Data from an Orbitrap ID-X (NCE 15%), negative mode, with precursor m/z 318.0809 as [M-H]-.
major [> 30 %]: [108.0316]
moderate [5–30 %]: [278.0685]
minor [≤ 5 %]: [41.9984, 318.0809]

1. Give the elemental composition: C14H11F2N5O2
2. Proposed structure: FC(F)C1Oc2ccccc2CC1c1nc(-c2ncn[nH]2)no1
